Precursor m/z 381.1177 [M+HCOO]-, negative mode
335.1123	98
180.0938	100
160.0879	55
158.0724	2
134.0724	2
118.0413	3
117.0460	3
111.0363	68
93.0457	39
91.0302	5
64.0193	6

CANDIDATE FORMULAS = C16H15F3N4O (-0.9 ppm), C10H23ClF2N4O2S (-1.0 ppm), C21H20O2S (+3.3 ppm); 34 CHNOPSFCl formulas within 5 ppm
FORMULA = C16H15F3N4O
FRAGMENTS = 335.1123 C16H14F3N4O-; 180.0938 C9H11FN3-; 160.0879 C9H10N3-; 111.0363 C5H4FN2-; 93.0457 C5H5N2-
SMILES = c1ccc(F)c(N2CCN(C(=O)Nc3cc(F)cc(F)c3)CC2)n1
INSTRUMENT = Orbitrap ID-X, MSn scans merged into one pseudo-MS2
COLLISION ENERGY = stepped or merged NCE 20/30/40/60
